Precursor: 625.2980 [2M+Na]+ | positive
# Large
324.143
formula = C15H19N5O2
fragments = 324.143 C15H19N5NaO2+
instrument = Bruker timsTOF Pro 2
collision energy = 20 eV
ccs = 242.3
